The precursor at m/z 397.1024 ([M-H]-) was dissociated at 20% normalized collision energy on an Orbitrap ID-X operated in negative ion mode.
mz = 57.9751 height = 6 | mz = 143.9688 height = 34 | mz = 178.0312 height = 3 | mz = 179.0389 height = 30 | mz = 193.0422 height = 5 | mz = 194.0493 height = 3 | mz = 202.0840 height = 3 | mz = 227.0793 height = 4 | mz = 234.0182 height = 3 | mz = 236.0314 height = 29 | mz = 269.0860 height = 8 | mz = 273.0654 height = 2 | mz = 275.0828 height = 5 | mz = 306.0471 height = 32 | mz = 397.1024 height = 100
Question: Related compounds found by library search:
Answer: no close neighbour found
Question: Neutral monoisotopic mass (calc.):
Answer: 398.1096
Question: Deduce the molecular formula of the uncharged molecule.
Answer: C17H18N8S2
Question: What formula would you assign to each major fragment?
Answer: 306.0471 C10H10N8S2-, 275.0828 C10H11N8S-, 236.0314 C10H10N3S2-, 179.0389 C7H7N4S-, 178.0312 C7H6N4S-, 143.9688 C3H2N3S2-
Question: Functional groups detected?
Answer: thioether, benzene ring, pyrimidine
Question: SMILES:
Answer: Cc1cc(C)n2nc(SCc3nnc(SCc4ccccc4)n3N)nc2n1
